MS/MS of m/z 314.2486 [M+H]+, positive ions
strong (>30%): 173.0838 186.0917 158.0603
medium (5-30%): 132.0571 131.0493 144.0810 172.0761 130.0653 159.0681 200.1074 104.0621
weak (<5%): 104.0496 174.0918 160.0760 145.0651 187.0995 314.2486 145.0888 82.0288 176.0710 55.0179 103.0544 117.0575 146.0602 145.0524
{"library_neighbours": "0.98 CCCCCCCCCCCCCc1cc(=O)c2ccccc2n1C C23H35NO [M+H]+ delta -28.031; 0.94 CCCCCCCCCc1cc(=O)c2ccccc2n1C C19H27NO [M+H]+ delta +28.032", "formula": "C21H31NO", "fragments": "186.0917 C12H12NO+; 173.0838 C11H11NO+; 158.0603 C10H8NO+", "rdbe": "7", "class": "Organoheterocyclic compounds > Quinolines and derivatives > Quinolones and derivatives", "groups": "benzene ring; pyridine; long alkyl chain", "smiles": "c12ccccc1c(=O)cc(CCCCCCCCCCC)n2C", "name": "1-Methyl-2-undecylquinolin-4(1H)-one", "instrument": "Orbitrap ID-X", "collision_energy": "75% (normalized)"}
